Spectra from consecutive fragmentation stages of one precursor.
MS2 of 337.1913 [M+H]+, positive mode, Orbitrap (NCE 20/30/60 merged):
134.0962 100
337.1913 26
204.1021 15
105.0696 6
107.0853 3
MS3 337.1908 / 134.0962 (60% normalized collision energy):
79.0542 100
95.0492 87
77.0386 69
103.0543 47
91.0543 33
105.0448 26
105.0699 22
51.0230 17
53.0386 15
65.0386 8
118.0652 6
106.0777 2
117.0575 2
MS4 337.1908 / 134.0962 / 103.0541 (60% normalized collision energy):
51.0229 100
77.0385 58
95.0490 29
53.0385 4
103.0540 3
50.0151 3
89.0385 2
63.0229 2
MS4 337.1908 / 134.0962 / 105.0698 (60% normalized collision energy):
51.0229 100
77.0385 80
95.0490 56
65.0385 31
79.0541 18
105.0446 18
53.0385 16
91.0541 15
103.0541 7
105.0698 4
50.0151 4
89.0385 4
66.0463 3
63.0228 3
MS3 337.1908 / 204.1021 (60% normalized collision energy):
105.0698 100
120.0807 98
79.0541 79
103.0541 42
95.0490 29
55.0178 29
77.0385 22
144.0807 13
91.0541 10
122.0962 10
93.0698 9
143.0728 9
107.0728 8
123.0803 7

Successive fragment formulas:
C21H25N2O2+, minus C12H13NO2 gives C9H12N+, minus CH5N gives C8H7+
C21H25N2O2+, minus C12H13NO2 gives C9H12N+, minus CH3N gives C8H9+
C21H25N2O2+, minus C9H11N gives C12H14NO2+
FORMULA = C21H24N2O2
NAME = N,1-bis(2,4-dimethylphenyl)-5-oxopyrrolidine-3-carboxamide
SMILES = Cc1ccc(NC(=O)C2CC(=O)N(c3ccc(C)cc3C)C2)c(C)c1
